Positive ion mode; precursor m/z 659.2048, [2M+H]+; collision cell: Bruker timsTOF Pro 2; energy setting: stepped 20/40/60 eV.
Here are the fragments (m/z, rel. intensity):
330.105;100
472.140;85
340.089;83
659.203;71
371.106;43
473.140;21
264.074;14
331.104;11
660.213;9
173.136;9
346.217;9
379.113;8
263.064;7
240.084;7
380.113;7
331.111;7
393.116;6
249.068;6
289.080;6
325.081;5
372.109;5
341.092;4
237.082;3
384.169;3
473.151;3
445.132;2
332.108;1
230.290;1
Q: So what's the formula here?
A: C17H13F2N3O2
Q: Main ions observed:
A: 330.105 C17H14F2N3O2+
Q: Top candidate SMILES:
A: O=C(O)c1ccc2nc(C=Cc3cnn(CC(F)F)c3)ccc2c1
